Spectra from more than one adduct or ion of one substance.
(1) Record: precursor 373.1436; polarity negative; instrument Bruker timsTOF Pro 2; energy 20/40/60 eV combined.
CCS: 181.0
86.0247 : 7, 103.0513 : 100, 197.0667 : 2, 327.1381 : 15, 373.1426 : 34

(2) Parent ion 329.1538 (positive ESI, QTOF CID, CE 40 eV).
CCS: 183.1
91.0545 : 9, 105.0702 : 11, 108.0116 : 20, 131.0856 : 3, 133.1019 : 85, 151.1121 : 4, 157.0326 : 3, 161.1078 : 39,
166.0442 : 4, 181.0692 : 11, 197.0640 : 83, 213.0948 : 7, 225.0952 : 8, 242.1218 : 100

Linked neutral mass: 328.1454 from 373.1436 as [M+HCOO]-; 328.1465 from 329.1538 as [M+H]+
FORMULA	C15H24N2O4S
FRAGMENTS	from the [M+H]+ precursor, 242.1218 C12H20NO2S+; 197.0640 C10H13O2S+; 181.0692 C10H13OS+; 133.1019 C10H13+; 108.0116 C2H6NO2S+
SMILES	CC(C)(C)c1ccc(S(=O)(=O)CCNC(=O)NCCO)cc1
